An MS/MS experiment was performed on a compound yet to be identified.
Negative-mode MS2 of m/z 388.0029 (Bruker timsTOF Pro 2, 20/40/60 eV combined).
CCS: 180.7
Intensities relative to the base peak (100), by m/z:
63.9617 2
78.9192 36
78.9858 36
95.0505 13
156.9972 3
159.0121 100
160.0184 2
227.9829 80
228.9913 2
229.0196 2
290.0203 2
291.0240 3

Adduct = [M-H]-
Formula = C15H17BrFNO3S
Rdbe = 7
Smiles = O=C(CC1CCS(=O)(=O)C1)N1CCCc2c(F)cc(Br)cc21
